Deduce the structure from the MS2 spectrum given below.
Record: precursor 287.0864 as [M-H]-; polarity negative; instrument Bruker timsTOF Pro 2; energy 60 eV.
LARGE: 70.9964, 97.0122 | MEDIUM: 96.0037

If [M-H]- is correct, the neutral compound is 287.0864 + 1.0073 = 288.0937 Da.
10 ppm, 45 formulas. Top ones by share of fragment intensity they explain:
C8H16N8S2 -0.9 ppm, 100%
C15H16N2O2S +1.5 ppm, 100%
C17H14F2O2 -8.7 ppm, 100%
Both C15H16N2O2S and C8H16N8S2 account for the product ions equally. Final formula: C15H16N2O2S (+1.5 ppm, RDBE 9).
Fragments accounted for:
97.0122 C5H5S-, loss of C10H10N2O2
96.0037 C5H4S-, loss of C10H11N2O2
Structural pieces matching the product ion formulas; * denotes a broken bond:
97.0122 *c1sccc1C
96.0037 *c1sccc1C
Output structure CNC(=O)Cc1ccc(NC(=O)c2sccc2C)cc1, formula C15H16N2O2S.
